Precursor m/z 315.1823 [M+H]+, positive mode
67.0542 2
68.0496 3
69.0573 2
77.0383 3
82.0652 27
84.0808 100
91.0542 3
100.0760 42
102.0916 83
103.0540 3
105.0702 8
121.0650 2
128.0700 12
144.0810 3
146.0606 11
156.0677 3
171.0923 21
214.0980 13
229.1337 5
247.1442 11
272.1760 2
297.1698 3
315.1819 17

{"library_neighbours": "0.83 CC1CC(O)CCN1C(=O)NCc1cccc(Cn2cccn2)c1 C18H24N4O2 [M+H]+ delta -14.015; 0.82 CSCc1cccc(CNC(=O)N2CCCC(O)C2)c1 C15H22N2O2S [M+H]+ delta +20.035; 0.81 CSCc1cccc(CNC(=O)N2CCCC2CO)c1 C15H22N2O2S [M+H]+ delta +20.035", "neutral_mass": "314.1743", "candidate_formulas": "C8H24FN8O2P (+2.0 ppm), C17H22N4O2 (+2.4 ppm), C14H26ClF3N2 (+4.3 ppm), C10H27N4O5P (+9.9 ppm); 28 CHNOPSFCl formulas within 10 ppm", "formula": "C17H22N4O2", "groups": "alcohol, urea, benzene ring, pyrrolidine, pyrazole", "smiles": "CC1(O)CCN(C(=O)NCc2cccc(Cn3cccn3)c2)C1", "name": "3-hydroxy-3-methyl-N-({3-[(1H-pyrazol-1-yl)methyl]phenyl}methyl)pyrrolidine-1-carboxamide", "instrument": "Bruker timsTOF Pro 2", "collision_energy": "stepped 20/40/60 eV", "ccs": "172.4"}
